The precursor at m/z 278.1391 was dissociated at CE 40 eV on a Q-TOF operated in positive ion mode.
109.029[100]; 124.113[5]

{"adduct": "[M+H]+", "formula": "C15H19NO4", "fragments": "124.113 C8H14N+; 109.029 C6H5O2+", "smiles": "Cc1ccc(C(=O)N2C(C(=O)O)CC3CCCCC32)o1"}
